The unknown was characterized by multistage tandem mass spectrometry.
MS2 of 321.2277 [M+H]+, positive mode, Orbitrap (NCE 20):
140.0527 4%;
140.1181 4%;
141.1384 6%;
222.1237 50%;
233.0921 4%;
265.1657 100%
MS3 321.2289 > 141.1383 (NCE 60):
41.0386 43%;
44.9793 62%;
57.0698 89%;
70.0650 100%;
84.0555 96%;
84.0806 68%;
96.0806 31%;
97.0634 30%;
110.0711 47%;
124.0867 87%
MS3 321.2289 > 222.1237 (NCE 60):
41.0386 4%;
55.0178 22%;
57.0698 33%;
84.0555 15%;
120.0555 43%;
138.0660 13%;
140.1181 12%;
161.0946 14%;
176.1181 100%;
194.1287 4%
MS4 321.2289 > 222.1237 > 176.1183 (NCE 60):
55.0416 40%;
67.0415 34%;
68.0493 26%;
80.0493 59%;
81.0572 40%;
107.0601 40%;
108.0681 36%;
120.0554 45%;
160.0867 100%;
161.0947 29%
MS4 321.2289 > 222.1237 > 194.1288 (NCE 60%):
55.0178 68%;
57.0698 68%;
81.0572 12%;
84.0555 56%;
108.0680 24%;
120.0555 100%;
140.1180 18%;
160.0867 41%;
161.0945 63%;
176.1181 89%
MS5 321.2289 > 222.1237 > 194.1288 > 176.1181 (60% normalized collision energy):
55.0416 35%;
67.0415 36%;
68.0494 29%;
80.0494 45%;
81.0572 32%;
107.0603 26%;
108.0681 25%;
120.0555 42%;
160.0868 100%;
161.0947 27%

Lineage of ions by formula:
C17H29N4O2+ -(C6H13N)-> C11H16N3O2+ -(CH2O2)-> C10H14N3+
C17H29N4O2+ -(C6H13N)-> C11H16N3O2+ -(CO)-> C10H16N3O+ -(H2O)-> C10H14N3+
Q: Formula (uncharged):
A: C17H28N4O2
Q: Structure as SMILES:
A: CN1CC(C(=O)Nc2cc(C(C)(C)C)nn2C(C)(C)C)CC1=O
